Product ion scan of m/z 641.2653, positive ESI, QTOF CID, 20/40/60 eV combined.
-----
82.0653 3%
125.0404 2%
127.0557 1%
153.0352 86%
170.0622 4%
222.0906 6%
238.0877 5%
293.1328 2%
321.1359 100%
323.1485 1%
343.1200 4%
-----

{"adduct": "[2M+H]+", "formula": "C15H17FN4O3", "smiles": "COc1cccc(C(=O)N2CCC(O)(Cn3ccnn3)C2)c1F"}
